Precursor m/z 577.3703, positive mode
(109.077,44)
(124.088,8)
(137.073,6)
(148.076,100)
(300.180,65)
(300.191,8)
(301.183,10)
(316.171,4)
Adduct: [2M+Na]+
Formula: C14H23N5O
Fragments: 300.180 C14H23N5NaO+; 148.076 C9H10NO+; 137.073 C7H9N2O+; 124.088 C6H10N3+; 109.077 C6H9N2+
Rdbe: 6
Groups: amide; primary amine
Smiles: C1C(C(=O)NCc2nn(CC)nc2C)CC2C(N)CC12
Instrument: Bruker timsTOF Pro 2
Collision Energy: 60 eV
Ccs: 246.9
